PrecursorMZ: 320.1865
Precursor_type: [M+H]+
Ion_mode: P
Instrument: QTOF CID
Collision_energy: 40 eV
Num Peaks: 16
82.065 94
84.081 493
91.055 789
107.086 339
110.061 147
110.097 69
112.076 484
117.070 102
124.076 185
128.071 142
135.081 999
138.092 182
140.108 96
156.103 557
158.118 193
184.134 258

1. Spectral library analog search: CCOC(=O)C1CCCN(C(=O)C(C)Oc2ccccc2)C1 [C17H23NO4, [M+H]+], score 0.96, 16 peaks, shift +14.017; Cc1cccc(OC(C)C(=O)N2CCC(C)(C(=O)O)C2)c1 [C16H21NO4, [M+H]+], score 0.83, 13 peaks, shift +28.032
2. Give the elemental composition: C18H25NO4
3. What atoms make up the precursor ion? C18H26NO4+
4. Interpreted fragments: 184.134 C10H18NO2+; 158.118 C8H16NO2+; 156.103 C8H14NO2+; 135.081 C9H11O+; 112.076 C6H10NO+; 107.086 C8H11+; 91.055 C7H7+; 84.081 C5H10N+
5. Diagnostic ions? 84.081 = tetrahydropyridinium (piperidine type)
6. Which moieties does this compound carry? ester; amide; benzene ring; piperidine
7. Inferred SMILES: CCOC(=O)C1CCCN(C(=O)C(C)Oc2cccc(C)c2)C1
8. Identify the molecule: ethyl 1-[2-(3-methylphenoxy)propanoyl]piperidine-3-carboxylate
